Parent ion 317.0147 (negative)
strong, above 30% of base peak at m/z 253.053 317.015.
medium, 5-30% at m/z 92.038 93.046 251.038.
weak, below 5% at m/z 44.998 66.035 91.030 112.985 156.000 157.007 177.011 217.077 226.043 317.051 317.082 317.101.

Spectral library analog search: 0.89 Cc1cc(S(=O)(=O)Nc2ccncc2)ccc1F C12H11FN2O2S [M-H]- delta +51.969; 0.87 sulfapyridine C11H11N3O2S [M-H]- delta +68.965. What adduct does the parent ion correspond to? [M-H]-. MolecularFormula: C15H11ClN2O2S. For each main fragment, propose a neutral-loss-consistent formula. 93.046 C5H5N2-; 92.038 C5H4N2-. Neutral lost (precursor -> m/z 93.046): C10H5ClO2S. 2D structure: O=S(=O)(Nc1cccnc1)c1ccc(Cl)c2ccccc12. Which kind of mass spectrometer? Orbitrap ID-X. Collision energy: stepped or merged NCE 20/45/60.
